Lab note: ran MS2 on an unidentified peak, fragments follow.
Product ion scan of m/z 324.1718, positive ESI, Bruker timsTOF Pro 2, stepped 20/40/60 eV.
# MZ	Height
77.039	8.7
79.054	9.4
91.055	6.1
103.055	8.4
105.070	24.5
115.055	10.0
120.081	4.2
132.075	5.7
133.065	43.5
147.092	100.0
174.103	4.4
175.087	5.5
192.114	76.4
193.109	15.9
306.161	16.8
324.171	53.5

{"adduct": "[M+H]+", "formula": "C19H21N3O2", "smiles": "O=C(NC1c2ccccc2CC1O)c1cc(N2CCCC2)ccn1"}
